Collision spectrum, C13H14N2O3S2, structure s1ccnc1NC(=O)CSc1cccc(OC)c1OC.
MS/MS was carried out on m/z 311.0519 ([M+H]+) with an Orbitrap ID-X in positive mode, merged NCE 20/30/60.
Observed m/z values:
faint	58.995 [C2H3S+], 124.052 [C7H8O2+], 167.016 [C8H7O2S+]
moderate	168.024 [C8H8O2S+], 172.984 [C5H5N2OS2+], 183.047 [C9H11O2S+], 311.052 [C13H15N2O3S2+]
intense	101.017 [C3H5N2S+]
